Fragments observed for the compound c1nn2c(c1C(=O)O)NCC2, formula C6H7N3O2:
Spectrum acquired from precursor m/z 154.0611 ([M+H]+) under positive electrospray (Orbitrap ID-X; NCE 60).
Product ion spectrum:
m/z,intensité,attribution
42.034,24,C2H4N+
53.038,97,
54.034,48,
67.029,28,C3H3N2+
80.049,21,
81.044,48,C4H5N2+
94.040,100,C4H4N3+
154.061,23,C6H8N3O2+
